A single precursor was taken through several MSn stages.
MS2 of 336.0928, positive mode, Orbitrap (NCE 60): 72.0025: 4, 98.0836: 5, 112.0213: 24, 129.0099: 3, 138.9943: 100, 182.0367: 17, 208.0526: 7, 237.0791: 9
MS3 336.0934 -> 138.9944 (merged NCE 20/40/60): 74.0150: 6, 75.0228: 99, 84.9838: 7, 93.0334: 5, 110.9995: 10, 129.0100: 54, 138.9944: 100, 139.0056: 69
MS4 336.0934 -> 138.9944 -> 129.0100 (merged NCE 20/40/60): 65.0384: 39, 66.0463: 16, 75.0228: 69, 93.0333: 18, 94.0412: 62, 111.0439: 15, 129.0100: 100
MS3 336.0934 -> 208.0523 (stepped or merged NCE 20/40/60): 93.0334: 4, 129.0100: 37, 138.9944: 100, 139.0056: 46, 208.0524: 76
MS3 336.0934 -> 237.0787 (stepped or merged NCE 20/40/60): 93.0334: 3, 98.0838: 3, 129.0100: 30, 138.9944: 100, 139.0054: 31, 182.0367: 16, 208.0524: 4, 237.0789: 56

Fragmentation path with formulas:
C16H19ClN3OS+ -(C9H15N3S)-> C7H4ClO+
C16H19ClN3OS+ -(C5H8N2S)-> C11H11ClNO+
C16H19ClN3OS+ -(C4H5NS)-> C12H14ClN2O+
State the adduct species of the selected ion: [M+H]+. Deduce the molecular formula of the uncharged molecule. C16H18ClN3OS. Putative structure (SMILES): Cc1csc(CN2CCN(C(=O)c3cccc(Cl)c3)CC2)n1.
